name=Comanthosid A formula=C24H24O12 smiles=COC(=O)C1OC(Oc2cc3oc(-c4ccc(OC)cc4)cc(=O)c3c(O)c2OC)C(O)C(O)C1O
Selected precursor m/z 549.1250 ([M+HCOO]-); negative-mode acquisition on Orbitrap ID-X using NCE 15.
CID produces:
TALL (>30%): m/z 313.071 [C17H13O6-], 503.118 [C24H23O12-]
MEDIUM (5-30%): m/z 44.998 [CHO2-]
